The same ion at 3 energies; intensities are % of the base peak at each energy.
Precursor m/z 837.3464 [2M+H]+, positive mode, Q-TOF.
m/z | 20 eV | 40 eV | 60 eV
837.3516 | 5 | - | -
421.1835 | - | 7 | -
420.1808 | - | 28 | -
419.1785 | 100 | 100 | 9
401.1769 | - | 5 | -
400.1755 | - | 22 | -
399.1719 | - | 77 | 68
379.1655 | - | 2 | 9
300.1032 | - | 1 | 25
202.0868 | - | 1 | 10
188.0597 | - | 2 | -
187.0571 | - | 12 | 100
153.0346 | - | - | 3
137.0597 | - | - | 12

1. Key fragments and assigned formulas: 399.1719 C22H24FN2O4+; 300.1032 C17H15FNO3+; 187.0571 C9H9F2O2+; 137.0597 C8H9O2+
2. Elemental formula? C22H24F2N2O4
3. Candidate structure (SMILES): COc1cc(CN(C)C(=O)c2ccc(CN3CCCC3=O)cc2)ccc1OC(F)F
